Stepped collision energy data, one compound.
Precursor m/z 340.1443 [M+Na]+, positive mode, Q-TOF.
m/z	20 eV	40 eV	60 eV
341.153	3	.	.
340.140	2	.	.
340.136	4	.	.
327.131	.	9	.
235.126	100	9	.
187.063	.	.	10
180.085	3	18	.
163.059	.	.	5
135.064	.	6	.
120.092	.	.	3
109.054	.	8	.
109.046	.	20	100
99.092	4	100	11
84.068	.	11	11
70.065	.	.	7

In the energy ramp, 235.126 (C13H16FN2O+) starts as the base peak and 109.046 (C7H6F+) ends as it.
Fragments: 235.126 C13H16FN2O+, 109.046 C7H6F+, 99.092 C5H11N2+, 84.068 C4H8N2+
Formula: C17H20FN3O2
Smiles: c1(CN2CCN(C(=O)Cc3ccc(F)cc3)CC2)cc(C)on1
